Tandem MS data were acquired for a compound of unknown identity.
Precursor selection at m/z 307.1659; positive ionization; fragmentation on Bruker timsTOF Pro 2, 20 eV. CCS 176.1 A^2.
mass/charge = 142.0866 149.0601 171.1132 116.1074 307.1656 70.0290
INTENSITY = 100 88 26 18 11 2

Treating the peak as [M+H]+ leaves a neutral of 307.1659 - 1.0073 = 306.1586 Da.
Entry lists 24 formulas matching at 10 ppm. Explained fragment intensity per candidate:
C9H22N8O2S -0.1 ppm, 62%
C13H23FN2O5 -1.6 ppm, 62%
C16H22N2O4 +2.2 ppm, 100%
C11H23ClN6O2 +5.0 ppm, 62%
Best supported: C16H22N2O4, mass error +2.2 ppm, RDBE 7.
Subformula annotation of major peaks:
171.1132 C8H15N2O2+, loss of C8H8O2
149.0601 C9H9O2+, loss of C7H14N2O2
142.0866 C7H12NO2+, loss of C9H11NO2
116.1074 C6H14NO+, loss of C10H9NO3
Assign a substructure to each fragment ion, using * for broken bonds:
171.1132 *CNC(=O)N1CCOC(CC)C1
149.0601 *Cc1ccc2c(c1)OCCO2
142.0866 *C(=O)N1CCOC(CC)C1
116.1074 *N1CCOC(CC)C1
Verdict: CCC1CN(C(=O)NCc2ccc3c(c2)OCCO3)CCO1 (formula C16H22N2O4).
